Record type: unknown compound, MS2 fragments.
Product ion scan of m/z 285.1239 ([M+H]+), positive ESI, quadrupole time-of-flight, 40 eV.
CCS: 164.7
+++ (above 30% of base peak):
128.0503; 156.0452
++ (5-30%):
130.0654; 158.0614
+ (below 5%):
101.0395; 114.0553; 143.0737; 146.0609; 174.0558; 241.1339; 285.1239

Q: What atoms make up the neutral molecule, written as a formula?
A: C16H16N2O3
Q: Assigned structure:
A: O=C(O)CC1CCCN1C(=O)c1cncc2ccccc12
